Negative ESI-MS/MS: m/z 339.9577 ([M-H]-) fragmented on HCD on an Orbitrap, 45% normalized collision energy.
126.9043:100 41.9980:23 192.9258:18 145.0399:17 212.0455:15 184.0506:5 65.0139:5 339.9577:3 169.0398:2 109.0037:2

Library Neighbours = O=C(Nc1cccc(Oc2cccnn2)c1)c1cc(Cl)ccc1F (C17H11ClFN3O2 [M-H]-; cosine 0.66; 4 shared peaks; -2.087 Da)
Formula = C11H8IN3O2
Smiles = O=C(Nc1[nH]c(=O)ncc1I)c1ccccc1
